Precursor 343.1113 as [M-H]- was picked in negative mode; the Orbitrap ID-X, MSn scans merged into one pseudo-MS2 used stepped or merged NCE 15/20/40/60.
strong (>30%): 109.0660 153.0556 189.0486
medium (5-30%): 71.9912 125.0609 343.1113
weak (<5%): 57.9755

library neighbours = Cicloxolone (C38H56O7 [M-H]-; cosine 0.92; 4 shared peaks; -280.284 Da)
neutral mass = 344.1195
candidate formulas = C14H24F3O2PS (-0.3 ppm), C16H22FO5P (-0.9 ppm), C18H20N2O3S (-2.6 ppm), C12H19F3N2O6 (-2.7 ppm); 43 CHNOPSFCl formulas within 5 ppm
formula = C18H20N2O3S
smiles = Cc1ccc(-c2csc(NC(=O)C3CCCCC3C(=O)O)n2)cc1
